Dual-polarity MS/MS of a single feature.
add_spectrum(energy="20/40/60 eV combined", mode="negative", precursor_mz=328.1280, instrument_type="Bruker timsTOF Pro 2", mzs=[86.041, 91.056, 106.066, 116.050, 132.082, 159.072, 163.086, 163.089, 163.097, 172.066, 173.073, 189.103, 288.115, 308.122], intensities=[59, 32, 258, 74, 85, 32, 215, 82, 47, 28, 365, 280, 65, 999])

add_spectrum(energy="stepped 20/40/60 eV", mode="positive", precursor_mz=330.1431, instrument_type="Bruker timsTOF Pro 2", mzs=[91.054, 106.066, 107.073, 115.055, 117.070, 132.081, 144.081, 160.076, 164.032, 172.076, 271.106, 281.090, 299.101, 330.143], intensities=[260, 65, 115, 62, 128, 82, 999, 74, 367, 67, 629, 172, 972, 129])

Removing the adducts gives 329.1353 from 328.1280 as [M-H]-, 329.1358 from 330.1431 as [M+H]+.
Formula: C15H18F3N3O2
Fragments: from the [M-H]- precursor, 308.122 C15H16F2N3O2-, 189.103 C11H13N2O-, 163.086 C9H11N2O-, 132.082 C9H10N-, 106.066 C7H8N-
Smiles: CNC(=O)c1cc(C)ccc1NC1CCN(CC(F)(F)F)C1=O
Name: N,5-dimethyl-2-{[2-oxo-1-(2,2,2-trifluoroethyl)pyrrolidin-3-yl]amino}benzamide
